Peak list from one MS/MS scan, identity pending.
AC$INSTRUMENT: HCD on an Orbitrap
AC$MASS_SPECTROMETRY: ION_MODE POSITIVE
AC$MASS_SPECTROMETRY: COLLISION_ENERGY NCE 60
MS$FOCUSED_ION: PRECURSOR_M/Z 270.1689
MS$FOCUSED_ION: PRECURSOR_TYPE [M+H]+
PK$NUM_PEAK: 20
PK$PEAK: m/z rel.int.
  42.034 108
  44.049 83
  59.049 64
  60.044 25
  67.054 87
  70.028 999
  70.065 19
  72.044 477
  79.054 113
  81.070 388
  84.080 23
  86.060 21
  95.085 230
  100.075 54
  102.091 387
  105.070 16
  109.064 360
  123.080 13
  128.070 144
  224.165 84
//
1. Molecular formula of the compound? C14H23NO4
2. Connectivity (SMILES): CC1COCCN1C(=O)CC1(CC(=O)O)CCCC1
